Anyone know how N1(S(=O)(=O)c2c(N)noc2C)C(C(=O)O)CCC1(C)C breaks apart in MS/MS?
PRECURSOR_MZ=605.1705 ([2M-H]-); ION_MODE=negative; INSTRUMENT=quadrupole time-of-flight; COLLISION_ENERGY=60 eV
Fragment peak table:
97.0407: 32; 111.0194: 2; 111.0222: 6; 161.0033: 100
Collision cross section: 221.3
